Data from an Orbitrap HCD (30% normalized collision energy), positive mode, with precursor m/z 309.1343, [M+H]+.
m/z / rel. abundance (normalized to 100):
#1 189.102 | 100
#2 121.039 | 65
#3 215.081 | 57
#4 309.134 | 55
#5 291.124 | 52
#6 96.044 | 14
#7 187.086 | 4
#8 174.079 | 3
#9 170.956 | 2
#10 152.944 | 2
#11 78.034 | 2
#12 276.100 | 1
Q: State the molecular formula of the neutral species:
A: C17H16N4O2
Q: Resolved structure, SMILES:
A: COc1ccc(-c2cc(C(=O)Nc3ccccn3)n(C)n2)cc1
Q: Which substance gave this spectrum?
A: EiM08-38451
